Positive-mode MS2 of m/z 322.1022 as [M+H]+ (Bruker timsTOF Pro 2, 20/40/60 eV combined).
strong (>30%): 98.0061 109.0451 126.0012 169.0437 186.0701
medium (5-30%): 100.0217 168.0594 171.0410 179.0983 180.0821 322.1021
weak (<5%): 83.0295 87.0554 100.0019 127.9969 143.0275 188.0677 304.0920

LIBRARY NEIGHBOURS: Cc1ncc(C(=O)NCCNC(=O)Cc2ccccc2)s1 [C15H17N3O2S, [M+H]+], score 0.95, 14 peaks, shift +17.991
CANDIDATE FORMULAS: C15H16FN3O2S (+0.6 ppm), C9H16ClN7O4 (-1.0 ppm), C11H22ClF2NO3S (-8.6 ppm); 61 CHNOPSFCl formulas within 10 ppm
FORMULA: C15H16FN3O2S
FRAGMENTS: 126.0012 C5H4NOS+, 109.0451 C7H6F+, 98.0061 C4H4NS+
SMILES: Cc1ncc(C(=O)NCCNC(=O)Cc2ccc(F)cc2)s1
